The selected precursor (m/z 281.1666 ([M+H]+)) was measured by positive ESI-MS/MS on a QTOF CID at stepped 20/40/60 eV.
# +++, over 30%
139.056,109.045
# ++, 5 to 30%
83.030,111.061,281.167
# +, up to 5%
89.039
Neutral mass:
280.1587
What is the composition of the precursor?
C15H22FN2O2+
Top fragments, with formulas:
139.056 C8H8FO+, 109.045 C7H6F+, 83.030 C5H4F+
m/z 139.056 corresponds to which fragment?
C8H8FO+
For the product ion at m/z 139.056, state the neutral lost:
C7H14N2O
Fingerprint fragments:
109.045 = fluorobenzyl
From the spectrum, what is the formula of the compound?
C15H21FN2O2
Sum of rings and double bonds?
6
Annotated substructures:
amide, methoxy, secondary amine, benzene ring, piperidine, aryl fluoride
Structure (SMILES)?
COc1ccc(F)cc1CNC1CCN(C(C)=O)CC1
